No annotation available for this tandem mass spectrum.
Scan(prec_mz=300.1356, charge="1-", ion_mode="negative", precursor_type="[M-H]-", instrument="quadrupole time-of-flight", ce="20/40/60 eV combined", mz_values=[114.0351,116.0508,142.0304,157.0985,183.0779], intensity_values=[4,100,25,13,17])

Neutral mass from [M-H]-: 300.1356 + 1.0073 = 301.1429 Da.
31 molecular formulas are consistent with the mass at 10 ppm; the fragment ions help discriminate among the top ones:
C16H19N3O3 +0.8 ppm, 100%
C14H16FN7 -7.5 ppm, 92%
C12H15N9O +9.7 ppm, 89%
Assigning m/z 157.0985 as C7H13N2O2- works for C16H19N3O3; the same peak has no subformula in C14H16FN7.
Fragment-based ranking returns C16H19N3O3; error = +0.8 ppm, RDBE = 9.
Here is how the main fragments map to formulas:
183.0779 C8H11N2O3-, loss of C8H7N
157.0985 C7H13N2O2-, loss of C9H5NO
142.0304 C9H4NO-, loss of C7H14N2O2
116.0508 C8H6N-, loss of C8H12N2O3
114.0351 C8H4N-, loss of C8H14N2O3
The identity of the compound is c1(CC(=O)N2CCCC2(COC)C(N)=O)ccc(C#N)cc1, formula C16H19N3O3.
